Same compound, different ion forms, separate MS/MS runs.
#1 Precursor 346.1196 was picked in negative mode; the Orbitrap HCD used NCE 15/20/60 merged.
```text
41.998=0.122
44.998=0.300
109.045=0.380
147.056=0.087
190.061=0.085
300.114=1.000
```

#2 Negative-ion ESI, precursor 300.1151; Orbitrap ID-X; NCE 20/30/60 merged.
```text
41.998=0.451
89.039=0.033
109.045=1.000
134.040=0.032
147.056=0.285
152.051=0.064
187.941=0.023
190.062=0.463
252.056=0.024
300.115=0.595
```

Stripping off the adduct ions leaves 301.1214 from 346.1196 as [M+HCOO]-, 301.1224 from 300.1151 as [M-H]-.
FORMULA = C16H16FN3O2
FRAGMENTS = from the [M+HCOO]- precursor, 300.114 C16H15FN3O2-, 190.061 C9H8N3O2-, 147.056 C8H7N2O-, 109.045 C7H6F-, 41.998 CNO-
SMILES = O=C(Cc1cccc(F)c1)NC1CCc2n[nH]c(=O)cc2C1
